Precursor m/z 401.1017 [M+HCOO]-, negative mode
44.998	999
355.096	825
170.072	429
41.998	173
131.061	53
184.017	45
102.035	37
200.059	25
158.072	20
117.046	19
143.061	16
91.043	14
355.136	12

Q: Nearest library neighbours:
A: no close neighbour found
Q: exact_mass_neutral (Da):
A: 356.1040
Q: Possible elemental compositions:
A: C15H21Cl2F3N2 (+0.3 ppm), C13H22F2N2O3S2 (-1.4 ppm), C18H17ClN4O2 (-1.4 ppm), C11H22ClF4N2O2P (-2.4 ppm), C10H14FN10O2P (+3.4 ppm); 52 CHNOPSFCl formulas within 5 ppm
Q: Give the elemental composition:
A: C18H17ClN4O2
Q: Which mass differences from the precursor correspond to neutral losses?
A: CH2O2 (formic acid from the adduct) to 355.096
Q: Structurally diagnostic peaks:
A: 41.998 = cyanate
Q: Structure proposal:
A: COc1cc(Cl)cc(C(=O)NCCc2cnn(-c3ccccc3)n2)c1
Q: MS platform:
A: Orbitrap ID-X, MSn scans merged into one pseudo-MS2
Q: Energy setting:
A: NCE 15/20/40/60 merged
